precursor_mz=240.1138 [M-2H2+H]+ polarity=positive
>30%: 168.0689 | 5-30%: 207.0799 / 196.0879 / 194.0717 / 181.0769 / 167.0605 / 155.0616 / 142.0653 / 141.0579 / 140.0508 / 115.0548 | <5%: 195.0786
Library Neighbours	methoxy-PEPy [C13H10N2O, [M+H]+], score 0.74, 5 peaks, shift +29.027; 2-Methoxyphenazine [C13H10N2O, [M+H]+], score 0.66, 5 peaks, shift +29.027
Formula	C14H17N3O
Fragments	196.0879 C12H10N3+, 168.0689 C11H8N2+, 142.0653 C10H8N+, 141.0579 C10H7N+, 140.0508 C10H6N+
Groups	alcohol, tertiary amine, pyridine
Smiles	OCCN1CC=C(c2c[nH]c3ncccc23)CC1
Instrument	Bruker timsTOF Pro 2
Collision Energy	60 eV
